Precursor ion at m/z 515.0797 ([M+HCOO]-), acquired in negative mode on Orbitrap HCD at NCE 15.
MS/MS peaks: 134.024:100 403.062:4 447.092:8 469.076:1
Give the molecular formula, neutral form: C20H12F6N4O3. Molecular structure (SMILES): O=C(Nc1cnn(Cc2ccc(C(F)(F)F)cc2C(F)(F)F)c1)c1cc(-c2ccco2)on1. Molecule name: Ceapin-A7.
